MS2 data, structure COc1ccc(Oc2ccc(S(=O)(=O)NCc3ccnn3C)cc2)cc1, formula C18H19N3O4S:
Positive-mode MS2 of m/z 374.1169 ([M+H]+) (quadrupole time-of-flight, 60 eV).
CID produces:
**abundant** 95.0612 / 110.0720 / 83.0607
**less abundant** 171.0809 / 128.0628 / 96.0591 / 156.0574 / 81.0453
